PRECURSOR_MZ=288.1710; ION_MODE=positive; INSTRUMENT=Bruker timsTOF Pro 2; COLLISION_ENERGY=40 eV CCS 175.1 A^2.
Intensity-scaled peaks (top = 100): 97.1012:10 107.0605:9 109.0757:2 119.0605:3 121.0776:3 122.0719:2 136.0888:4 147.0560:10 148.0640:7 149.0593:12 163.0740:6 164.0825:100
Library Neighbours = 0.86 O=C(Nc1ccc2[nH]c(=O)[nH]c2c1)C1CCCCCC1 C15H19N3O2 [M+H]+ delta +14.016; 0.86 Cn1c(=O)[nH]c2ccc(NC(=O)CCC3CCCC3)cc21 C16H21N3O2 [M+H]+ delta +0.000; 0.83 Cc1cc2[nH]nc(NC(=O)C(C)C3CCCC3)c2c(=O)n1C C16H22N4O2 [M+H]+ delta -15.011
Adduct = [M+H]+
Neutral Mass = 287.1634
Formula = C16H21N3O2
Fragments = 164.0825 C8H10N3O+, 147.0560 C8H7N2O+, 97.1012 C7H13+
Smiles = Cn1c(=O)[nH]c2ccc(NC(=O)C3CCCCCC3)cc21
